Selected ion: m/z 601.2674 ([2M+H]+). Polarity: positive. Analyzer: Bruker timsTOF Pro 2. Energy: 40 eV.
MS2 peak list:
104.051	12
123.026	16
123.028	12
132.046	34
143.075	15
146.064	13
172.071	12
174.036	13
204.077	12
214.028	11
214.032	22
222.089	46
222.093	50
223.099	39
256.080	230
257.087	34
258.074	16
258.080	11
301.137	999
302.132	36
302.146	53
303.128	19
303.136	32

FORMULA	C17H20N2OS
PRECURSOR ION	C34H41N4O2S2+
FRAGMENTS	301.137 C17H21N2OS+, 256.080 C15H14NOS+, 132.046 C8H6NO+
SMILES	C(=O)(Nc1cccc(CN(C)C)c1)c1sccc1C1CC1
